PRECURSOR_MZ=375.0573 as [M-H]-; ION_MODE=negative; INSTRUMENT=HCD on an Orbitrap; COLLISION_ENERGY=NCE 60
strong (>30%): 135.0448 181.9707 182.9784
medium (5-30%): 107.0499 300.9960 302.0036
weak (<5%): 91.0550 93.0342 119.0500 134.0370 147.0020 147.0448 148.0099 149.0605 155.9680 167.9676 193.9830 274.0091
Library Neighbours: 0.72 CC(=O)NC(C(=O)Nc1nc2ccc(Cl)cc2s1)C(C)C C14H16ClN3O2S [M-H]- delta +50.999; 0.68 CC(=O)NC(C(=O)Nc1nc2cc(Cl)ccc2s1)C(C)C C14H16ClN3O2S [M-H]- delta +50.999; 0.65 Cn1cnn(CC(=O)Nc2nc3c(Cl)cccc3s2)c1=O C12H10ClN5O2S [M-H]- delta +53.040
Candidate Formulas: C18H17ClN2O3S (-0.7 ppm), C12H16ClF3N2O6 (-0.9 ppm), C8H13Cl2F3N10 (-2.1 ppm), C16H16N4O3S2 (-4.8 ppm); 89 CHNOPSFCl formulas within 5 ppm
Formula: C18H17ClN2O3S
Precursor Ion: C18H16ClN2O3S-
Fragments: 182.9784 C7H4ClN2S-, 181.9707 C7H3ClN2S-, 167.9676 C7H3ClNS-, 149.0605 C9H9O2-, 147.0448 C9H7O2-, 135.0448 C8H7O2-, 107.0499 C7H7O-, 91.0550 C7H7-
Class: Benzenoids > Benzene and substituted derivatives > Methoxybenzenes
Groups: amide, methoxy, benzene ring, thiazole, aryl chloride
Smiles: Clc1ccc2nc(NC(=O)CCc3ccc(OC)c(OC)c3)sc2c1
